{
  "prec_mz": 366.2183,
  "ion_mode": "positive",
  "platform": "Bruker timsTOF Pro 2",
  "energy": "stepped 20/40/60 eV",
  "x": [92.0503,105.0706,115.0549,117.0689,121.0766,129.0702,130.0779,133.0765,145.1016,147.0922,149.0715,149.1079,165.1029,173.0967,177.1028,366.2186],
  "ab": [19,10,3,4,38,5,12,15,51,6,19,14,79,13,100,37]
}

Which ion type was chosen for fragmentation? [M+H]+
Candidate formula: C22H27N3O2
Inferred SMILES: Cc1cc(C)cc(C2(C(=O)NCc3cccnc3N3CCOCC3)CC2)c1
Name: 1-(3,5-dimethylphenyl)-N-{[2-(morpholin-4-yl)pyridin-3-yl]methyl}cyclopropane-1-carboxamide
